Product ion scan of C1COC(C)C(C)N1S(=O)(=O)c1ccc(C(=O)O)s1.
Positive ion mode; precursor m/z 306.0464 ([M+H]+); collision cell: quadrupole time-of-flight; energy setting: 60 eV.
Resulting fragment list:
big peaks (over 30%): m/z 68.9970; 84.0806 [C5H10N+]; 84.9747; 86.9898; 114.9847 [C4H3O2S+]
mid-size peaks (5 to 30%): m/z 70.0649 [C4H8N+]; 70.9954; 110.9901 [C5H3OS+]
